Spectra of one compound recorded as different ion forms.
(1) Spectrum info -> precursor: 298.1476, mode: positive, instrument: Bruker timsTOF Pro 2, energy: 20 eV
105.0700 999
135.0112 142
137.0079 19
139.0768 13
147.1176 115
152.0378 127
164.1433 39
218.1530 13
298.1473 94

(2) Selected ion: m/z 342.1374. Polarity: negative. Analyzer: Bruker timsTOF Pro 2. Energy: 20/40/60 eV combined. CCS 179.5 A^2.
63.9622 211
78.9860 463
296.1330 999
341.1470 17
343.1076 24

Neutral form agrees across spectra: 297.1403 from 298.1476 as [M+H]+, 297.1392 from 342.1374 as [M+HCOO]-.
{"formula": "C15H23NO3S", "fragments": "from the [M+HCOO]- precursor, 296.1330 C15H22NO3S-; 78.9860 CH3O2S-; 63.9622 O2S-", "smiles": "CCC(Cc1ccc(C)cc1)NC(=O)CCS(C)(=O)=O"}
